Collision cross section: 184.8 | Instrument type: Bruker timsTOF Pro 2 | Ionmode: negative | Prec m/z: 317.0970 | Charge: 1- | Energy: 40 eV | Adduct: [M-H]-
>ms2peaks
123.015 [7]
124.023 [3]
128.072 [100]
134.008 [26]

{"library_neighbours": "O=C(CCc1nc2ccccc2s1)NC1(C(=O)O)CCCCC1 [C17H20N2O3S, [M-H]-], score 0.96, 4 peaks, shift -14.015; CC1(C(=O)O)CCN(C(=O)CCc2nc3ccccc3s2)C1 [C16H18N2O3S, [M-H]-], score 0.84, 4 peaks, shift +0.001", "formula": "C16H18N2O3S", "fragments": "134.008 C7H4NS-, 128.072 C6H10NO2-", "rdbe": "9", "groups": "carboxylic acid, amide, benzene ring, thiazole", "smiles": "O=C(CCc1nc2ccccc2s1)NC1(C(=O)O)CCCC1"}
